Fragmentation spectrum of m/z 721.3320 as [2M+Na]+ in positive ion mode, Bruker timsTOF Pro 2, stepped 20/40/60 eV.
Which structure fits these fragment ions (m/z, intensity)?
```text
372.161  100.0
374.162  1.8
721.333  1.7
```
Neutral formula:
C19H27NO3S
